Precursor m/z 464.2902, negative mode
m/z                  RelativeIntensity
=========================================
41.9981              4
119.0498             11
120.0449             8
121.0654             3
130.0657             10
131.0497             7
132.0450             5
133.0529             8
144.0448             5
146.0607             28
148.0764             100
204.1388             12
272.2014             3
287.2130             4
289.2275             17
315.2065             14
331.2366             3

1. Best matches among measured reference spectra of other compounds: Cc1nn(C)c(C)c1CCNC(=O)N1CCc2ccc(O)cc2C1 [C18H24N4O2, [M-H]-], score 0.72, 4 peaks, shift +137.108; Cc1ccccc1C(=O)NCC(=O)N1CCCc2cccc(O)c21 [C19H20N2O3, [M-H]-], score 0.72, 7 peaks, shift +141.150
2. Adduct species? [M-H]-
3. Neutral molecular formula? C28H39N3O3
4. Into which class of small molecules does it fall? Phenylpiperidines
5. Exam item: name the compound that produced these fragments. JDTic
6. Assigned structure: CC(C)C(CN1CCC(C)(c2cccc(O)c2)C(C)C1)NC(=O)C1Cc2ccc(O)cc2CN1
7. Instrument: Orbitrap ID-X
8. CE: NCE 60
